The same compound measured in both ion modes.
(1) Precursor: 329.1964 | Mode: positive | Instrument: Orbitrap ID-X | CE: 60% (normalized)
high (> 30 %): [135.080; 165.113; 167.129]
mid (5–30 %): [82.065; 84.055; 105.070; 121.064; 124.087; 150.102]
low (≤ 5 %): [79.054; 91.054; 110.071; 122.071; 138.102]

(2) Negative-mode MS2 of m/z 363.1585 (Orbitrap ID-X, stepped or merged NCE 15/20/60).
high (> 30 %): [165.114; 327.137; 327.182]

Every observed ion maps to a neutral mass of 328.1891 from 329.1964 as [M+H]+; 328.1891 from 363.1585 as [M+Cl]-.
formula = C18H24N4O2
fragments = from the [M+H]+ precursor, 167.129 C8H15N4+; 165.113 C8H13N4+; 150.102 C8H12N3+; 135.080 C9H11O+; 121.064 C8H9O+
name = 3-(3-METHOXYPHENYL)-1-[4-(5-METHYL-4H-1,2,4-TRIAZOL-3-YL)PIPERIDIN-1-YL]PROPAN-1-ONE
smiles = c1c(CCC(=O)N2CCC(c3n[nH]c(C)n3)CC2)cccc1OC
